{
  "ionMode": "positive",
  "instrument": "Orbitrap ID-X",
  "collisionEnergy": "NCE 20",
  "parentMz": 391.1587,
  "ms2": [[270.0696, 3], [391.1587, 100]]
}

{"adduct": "[M+H]+", "formula": "C22H22N4OS", "smiles": "CCCc1[nH]n(-c2nc3ccccc3s2)c(=O)c1C=NCCc1ccccc1"}
